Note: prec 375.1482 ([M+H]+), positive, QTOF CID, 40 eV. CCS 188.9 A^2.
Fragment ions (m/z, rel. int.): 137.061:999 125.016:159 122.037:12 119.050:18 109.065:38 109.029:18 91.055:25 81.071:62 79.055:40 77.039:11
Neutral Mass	374.1397
Formula	C20H23ClN2O3
Smiles	CC(C)c1occc1C(=O)N1CCN(C(=O)Cc2ccccc2Cl)CC1
